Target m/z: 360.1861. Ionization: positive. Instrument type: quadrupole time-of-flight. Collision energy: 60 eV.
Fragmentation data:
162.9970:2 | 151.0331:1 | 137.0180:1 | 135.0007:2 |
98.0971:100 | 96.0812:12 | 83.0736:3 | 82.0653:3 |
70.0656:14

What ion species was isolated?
[M+H]+
Precursor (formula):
C18H26N5OS+
Are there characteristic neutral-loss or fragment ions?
70.0656 = pyrrolinium (proline/pyrrolidine immonium)
Q: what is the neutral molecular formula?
C18H25N5OS
Substructures:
amide; tertiary amine; pyridine; piperidine; pyrrolidine; thiazole
Compound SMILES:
c12cccnc1sc(C(=O)N(C)C1CCN(C3CCN(C)CC3)C1)n2
